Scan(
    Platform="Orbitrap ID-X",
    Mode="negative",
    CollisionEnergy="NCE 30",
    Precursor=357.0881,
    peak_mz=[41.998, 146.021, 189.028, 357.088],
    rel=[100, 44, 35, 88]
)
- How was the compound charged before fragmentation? [M-H]-
- Assigned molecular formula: C16H17F3N2O2S
- Which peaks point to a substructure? 41.998 = cyanate
- Deduced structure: O=C(NCCC(CCO)c1cccs1)c1ccc(C(F)(F)F)nc1
